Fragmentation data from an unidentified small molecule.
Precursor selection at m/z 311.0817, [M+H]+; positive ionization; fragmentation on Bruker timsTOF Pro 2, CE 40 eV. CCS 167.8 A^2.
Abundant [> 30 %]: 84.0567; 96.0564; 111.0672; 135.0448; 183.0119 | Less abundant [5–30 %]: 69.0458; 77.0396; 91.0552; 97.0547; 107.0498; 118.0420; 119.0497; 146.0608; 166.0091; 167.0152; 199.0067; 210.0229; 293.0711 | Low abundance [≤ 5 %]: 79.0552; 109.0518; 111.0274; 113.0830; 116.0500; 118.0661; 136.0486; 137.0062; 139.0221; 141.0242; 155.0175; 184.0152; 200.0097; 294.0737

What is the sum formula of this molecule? C12H14N4O4S. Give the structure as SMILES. Cc1ccc(C(=O)O)c(S(=O)(=O)NCc2nncn2C)c1.
